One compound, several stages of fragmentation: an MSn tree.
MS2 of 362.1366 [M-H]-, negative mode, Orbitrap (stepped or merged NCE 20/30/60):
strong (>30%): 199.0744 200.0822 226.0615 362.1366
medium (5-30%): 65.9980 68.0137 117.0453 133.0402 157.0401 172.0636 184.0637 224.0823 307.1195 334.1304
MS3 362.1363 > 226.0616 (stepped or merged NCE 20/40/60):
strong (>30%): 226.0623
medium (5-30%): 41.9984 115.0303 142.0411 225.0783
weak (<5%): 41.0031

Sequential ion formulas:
C18H16N7O2- -(C6H8N4)-> C12H8N3O2-
1. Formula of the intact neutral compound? C18H17N7O2
2. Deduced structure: Cc1cc(=O)[nH]c(-c2cccc(NC(=O)c3cn(CCCC#N)nn3)c2)n1
